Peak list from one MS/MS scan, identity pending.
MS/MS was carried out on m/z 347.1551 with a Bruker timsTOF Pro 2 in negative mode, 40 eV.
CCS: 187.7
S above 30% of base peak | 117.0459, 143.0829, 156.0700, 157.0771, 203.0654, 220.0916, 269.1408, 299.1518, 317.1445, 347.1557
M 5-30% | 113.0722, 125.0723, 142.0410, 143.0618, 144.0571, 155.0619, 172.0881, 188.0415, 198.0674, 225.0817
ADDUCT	[M-H]-
NEUTRAL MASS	348.1620
FORMULA	C17H24N4O2S
GROUPS	amide; tertiary amine; thioether; benzene ring; morpholine; imidazole
SMILES	CSCCC(NC(=O)C1COCCN1C)c1nc2ccccc2[nH]1
